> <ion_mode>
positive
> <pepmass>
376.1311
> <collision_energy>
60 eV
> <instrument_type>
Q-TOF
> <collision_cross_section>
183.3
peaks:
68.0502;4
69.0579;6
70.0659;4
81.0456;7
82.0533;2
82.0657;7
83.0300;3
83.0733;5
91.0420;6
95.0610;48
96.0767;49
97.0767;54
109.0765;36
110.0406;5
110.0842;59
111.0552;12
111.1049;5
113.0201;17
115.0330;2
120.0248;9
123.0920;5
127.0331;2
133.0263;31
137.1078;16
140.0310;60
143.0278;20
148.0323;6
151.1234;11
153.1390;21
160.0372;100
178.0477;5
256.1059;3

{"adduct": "[M+H]+", "neutral_mass": "375.1228", "precursor_ion": "C16H21F3N3O2S+", "formula": "C16H20F3N3O2S", "groups": "pyridine; imidazole; trifluoromethyl", "smiles": "CCCCn1c(S(=O)(=O)Cc2ccc(C(F)(F)F)cn2)nc(C)c1C"}
